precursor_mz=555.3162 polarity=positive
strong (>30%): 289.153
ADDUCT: [2M+Na]+
FORMULA: C14H22N2O3
FRAGMENTS: 289.153 C14H22N2NaO3+
INSTRUMENT: Bruker timsTOF Pro 2
COLLISION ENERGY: 40 eV
CCS: 235.2
